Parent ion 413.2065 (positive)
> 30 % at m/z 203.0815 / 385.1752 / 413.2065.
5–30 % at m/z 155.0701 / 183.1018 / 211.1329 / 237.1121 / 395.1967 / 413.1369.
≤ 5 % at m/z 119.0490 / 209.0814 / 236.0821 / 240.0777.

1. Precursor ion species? [M+H]+
2. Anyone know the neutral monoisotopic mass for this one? 412.1998
3. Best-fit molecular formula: C23H28N2O5
4. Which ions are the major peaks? 385.1752 C21H25N2O5+, 237.1121 C13H17O4+, 211.1329 C12H19O3+, 203.0815 C11H11N2O2+, 183.1018 C10H15O3+
5. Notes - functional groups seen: amide; lactam; benzene ring
6. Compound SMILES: CCOc1cc(C(=O)Nc2cccc(N3CCCC3=O)c2)cc(OCC)c1OCC
7. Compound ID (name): 3,4,5-triethoxy-N-[3-(2-oxopyrrolidin-1-yl)phenyl]benzamide
8. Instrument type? Orbitrap ID-X
9. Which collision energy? NCE 20%
